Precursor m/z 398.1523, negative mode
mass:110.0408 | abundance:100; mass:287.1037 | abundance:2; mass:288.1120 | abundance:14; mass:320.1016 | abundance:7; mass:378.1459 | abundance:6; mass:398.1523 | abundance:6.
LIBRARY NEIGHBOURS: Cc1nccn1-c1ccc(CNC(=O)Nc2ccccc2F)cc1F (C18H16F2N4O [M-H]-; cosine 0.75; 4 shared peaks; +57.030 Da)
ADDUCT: [M-H]-
FORMULA: C22H18FN7
SMILES: c1ccc(F)c(NCc2nc(-c3ccc4ncnn4c3)c(-c3cccc(C)n3)[nH]2)c1
NAME: vactosertib
INSTRUMENT: Orbitrap ID-X
COLLISION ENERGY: NCE 45
